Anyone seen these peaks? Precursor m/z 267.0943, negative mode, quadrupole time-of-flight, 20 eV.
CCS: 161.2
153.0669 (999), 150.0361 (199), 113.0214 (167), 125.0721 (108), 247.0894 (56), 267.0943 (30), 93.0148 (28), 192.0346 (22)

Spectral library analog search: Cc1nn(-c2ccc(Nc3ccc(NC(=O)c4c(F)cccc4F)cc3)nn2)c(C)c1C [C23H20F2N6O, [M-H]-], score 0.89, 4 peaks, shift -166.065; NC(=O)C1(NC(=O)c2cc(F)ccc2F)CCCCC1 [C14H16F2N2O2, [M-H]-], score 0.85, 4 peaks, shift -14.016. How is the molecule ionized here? [M-H]-. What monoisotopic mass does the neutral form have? 268.1023. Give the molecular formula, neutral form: C13H14F2N2O2. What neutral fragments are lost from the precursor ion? FH (hydrogen fluoride) to 247.0894. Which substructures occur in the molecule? amide, benzene ring, aryl fluoride. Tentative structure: O=C(CNC(=O)c1ccc(F)cc1F)NCC1CC1.
